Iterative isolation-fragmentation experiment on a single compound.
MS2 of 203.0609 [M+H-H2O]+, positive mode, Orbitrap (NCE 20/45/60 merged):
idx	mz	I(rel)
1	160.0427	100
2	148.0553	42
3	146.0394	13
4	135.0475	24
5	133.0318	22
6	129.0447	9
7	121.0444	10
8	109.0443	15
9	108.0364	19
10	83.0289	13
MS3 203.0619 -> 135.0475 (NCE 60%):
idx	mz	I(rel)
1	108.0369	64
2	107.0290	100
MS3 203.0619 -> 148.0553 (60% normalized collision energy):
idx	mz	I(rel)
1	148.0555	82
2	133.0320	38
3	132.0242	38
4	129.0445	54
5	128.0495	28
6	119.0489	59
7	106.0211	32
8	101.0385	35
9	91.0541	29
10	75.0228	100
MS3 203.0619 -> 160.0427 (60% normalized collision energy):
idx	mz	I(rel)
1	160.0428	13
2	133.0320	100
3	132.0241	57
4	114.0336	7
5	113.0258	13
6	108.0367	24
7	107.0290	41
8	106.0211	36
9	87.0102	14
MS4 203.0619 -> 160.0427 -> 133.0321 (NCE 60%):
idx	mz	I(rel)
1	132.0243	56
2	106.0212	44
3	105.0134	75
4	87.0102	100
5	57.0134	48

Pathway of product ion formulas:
C11H8FN2O+ -(C2HNO)-> C9H7FN+
C11H8FN2O+ -(C2H3O)-> C9H5FN2+ -(CHN)-> C8H4FN+
Q: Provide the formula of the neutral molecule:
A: C11H9FN2O2
Q: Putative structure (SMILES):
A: Cc1cc(F)ccc1-n1ccc(C(=O)O)n1
